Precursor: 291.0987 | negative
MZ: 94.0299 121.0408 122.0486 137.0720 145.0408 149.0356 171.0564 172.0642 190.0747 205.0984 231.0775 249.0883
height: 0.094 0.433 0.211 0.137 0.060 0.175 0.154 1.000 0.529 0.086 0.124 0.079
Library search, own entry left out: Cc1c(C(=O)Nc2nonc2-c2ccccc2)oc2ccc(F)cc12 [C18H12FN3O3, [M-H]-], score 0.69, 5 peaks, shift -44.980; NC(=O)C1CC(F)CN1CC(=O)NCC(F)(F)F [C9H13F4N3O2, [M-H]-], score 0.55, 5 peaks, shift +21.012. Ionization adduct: [M-H]-. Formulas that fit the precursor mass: C14H16N2O5 (+0.2 ppm), C9H17ClN6O3 (+3.1 ppm), C11H17FN2O6 (-3.7 ppm); 19 CHNOPSFCl formulas within 5 ppm. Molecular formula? C14H16N2O5. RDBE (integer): 8. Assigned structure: COc1ccc(NC(C)=O)c(NC(=O)C2CC2C(=O)O)c1. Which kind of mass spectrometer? Orbitrap ID-X, MSn scans merged into one pseudo-MS2. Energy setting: NCE 20/30/40/60 merged.
